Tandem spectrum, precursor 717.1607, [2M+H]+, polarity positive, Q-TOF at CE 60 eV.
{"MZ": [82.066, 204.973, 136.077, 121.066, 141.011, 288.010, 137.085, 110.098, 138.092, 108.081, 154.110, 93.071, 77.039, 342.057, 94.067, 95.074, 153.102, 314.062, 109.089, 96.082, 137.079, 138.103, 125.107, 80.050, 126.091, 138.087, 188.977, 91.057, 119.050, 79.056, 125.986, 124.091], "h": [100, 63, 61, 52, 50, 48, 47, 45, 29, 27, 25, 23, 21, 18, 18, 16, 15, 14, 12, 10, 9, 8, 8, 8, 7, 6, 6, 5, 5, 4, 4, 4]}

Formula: C15H19ClN2O4S
Fragments: 154.110 C8H14N2O+; 141.011 C7H6ClO+; 138.092 C8H12NO+; 136.077 C8H10NO+; 121.066 C8H9O+; 110.098 C7H12N+; 108.081 C7H10N+; 82.066 C5H8N+
Diagnostic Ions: 77.039 = phenyl
Smiles: COc1ccc(Cl)c(S(=O)(=O)NC2CCC(=O)NC2C2CC2)c1
